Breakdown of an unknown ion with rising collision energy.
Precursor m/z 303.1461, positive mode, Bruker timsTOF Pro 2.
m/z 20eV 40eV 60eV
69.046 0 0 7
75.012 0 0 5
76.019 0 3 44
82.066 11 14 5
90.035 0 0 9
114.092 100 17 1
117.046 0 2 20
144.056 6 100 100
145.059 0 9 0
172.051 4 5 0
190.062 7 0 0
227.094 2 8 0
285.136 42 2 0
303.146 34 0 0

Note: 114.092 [C6H12NO+] is the top peak at low CE, replaced by 144.056 [C8H6N3+] once the energy is high.
Adduct: [M+H]+
Fragments: 285.136 C15H17N4O2+, 144.056 C8H6N3+, 117.046 C7H5N2+, 114.092 C6H12NO+, 82.066 C5H8N+, 76.019 C5H2N+
Formula: C15H18N4O3
Smiles: n1(-c2ccnc(C(=O)N3CC(OC)CC3CO)c2)cccn1
